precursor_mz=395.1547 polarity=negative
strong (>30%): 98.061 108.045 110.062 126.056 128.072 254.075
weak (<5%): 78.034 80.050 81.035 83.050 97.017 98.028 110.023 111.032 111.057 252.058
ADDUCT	[M-H]-
FORMULA	C21H24N4O2S
PRECURSOR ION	C21H23N4O2S-
GROUPS	amide; benzene ring; thiophene; pyrimidine
SMILES	c1(-c2csc3ncnc(NCC4(C(N)=O)CCOCC4)c23)ccc(C)c(C)c1
NAME	4-({[5-(3,4-dimethylphenyl)thieno[2,3-d]pyrimidin-4-yl]amino}methyl)oxane-4-carboxamide
INSTRUMENT	Bruker timsTOF Pro 2
COLLISION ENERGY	60 eV
CCS	193.4
